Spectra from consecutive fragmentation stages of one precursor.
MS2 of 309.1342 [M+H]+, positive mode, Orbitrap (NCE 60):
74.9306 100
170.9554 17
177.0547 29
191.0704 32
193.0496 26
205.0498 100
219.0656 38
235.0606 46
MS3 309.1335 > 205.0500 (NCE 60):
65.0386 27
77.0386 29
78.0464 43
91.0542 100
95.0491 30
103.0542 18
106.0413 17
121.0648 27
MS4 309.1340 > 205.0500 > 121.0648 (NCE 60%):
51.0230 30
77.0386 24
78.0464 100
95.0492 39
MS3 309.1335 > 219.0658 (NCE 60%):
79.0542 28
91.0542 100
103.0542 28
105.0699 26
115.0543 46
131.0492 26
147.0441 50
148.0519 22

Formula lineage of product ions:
C16H21O6+ -(C5H12O2)-> C11H9O4+
C16H21O6+ -(C4H10O2)-> C12H11O4+
Q: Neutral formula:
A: C16H20O6
Q: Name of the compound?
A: Toddalolactone
Q: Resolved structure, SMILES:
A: COc1cc2oc(=O)ccc2c(OC)c1CC(O)C(C)(C)O
Q: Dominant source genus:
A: Toddalia
